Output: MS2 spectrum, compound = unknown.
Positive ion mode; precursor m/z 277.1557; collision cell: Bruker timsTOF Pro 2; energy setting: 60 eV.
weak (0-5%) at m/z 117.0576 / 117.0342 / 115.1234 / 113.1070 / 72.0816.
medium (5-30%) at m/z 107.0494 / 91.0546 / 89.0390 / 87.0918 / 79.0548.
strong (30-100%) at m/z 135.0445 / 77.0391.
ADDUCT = [M+H]+
FORMULA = C15H20N2O3
SMILES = CN1CCCN(C(=O)Cc2cccc(C(=O)O)c2)CC1
